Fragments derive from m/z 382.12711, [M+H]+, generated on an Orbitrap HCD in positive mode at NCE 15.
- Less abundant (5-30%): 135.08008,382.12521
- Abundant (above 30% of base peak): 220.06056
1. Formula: C21H19NO6
2. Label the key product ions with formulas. 220.06056 C11H10NO4+, 135.08008 C9H11O+
3. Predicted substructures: ester; amide; methoxy; benzene ring
4. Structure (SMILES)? COc1cccc2cc(C(=O)Nc3ccc(C(=O)OC(C)C)cc3)c(=O)oc12
5. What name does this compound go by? isopropyl 4-{[(8-methoxy-2-oxo-2H-chromen-3-yl)carbonyl]amino}benzoate
